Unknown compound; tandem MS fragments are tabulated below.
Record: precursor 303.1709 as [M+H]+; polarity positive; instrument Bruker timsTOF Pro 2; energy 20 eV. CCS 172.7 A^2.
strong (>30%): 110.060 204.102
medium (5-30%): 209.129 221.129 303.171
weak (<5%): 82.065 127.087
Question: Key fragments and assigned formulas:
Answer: 221.129 C12H17N2O2+; 209.129 C11H17N2O2+; 204.102 C12H14NO2+; 110.060 C6H8NO+
Question: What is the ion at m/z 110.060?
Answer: C6H8NO+
Question: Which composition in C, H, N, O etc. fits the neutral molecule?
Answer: C17H22N2O3
Question: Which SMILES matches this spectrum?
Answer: O=C(NC1CC(=O)N(CCOc2ccccc2)C1)C1CCC1
